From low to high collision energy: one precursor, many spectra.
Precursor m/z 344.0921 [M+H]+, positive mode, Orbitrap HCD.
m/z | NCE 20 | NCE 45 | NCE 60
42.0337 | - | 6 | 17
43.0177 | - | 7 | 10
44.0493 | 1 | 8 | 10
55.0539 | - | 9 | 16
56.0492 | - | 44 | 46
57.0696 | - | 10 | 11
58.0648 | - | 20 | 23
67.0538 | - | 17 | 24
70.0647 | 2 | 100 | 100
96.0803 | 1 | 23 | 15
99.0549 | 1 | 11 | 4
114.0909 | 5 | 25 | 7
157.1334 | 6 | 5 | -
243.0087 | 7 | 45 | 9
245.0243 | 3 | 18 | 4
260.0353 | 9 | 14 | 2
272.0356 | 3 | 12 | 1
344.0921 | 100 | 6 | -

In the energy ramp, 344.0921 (C15H20Cl2N3O2+) starts as the base peak and 70.0647 (C4H8N+) ends as it.
fragments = 260.0353 C10H12Cl2N3O+; 245.0243 C10H11Cl2N2O+; 243.0087 C10H9Cl2N2O+; 114.0909 C6H12NO+; 99.0549 C4H7N2O+; 96.0803 C6H10N+; 70.0647 C4H8N+; 67.0538 C5H7+
formula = C15H19Cl2N3O2
smiles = c1cc(NC(=O)NC2CN(C3CCOCC3)C2)cc(Cl)c1Cl
